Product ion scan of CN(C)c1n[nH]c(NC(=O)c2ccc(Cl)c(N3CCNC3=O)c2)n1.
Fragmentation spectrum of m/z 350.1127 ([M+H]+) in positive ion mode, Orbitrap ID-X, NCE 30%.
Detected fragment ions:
ProductMz;RelativeIntensity;annotation
223.0271;100;C10H8ClN2O2+
241.0377;60;
187.0504;6;C10H7N2O2+
159.0555;3;C9H7N2O+
